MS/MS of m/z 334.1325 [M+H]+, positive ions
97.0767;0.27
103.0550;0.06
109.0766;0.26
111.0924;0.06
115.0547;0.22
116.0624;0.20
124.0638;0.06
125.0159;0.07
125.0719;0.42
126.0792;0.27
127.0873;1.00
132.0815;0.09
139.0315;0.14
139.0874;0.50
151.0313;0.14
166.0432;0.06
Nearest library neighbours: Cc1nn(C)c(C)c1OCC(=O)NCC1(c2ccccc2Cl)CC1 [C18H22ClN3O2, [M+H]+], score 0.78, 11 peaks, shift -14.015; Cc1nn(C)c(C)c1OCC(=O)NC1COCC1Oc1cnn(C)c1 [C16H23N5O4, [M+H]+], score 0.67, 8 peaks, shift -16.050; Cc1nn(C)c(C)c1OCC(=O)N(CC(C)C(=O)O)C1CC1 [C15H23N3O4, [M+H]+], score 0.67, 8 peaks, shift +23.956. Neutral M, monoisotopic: 333.1244. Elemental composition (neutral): C17H20ClN3O2. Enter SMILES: Cc1nn(C)c(C)c1OCC(=O)NC1CC1c1cccc(Cl)c1. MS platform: Bruker timsTOF Pro 2. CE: 40 eV. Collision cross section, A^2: 183.9.
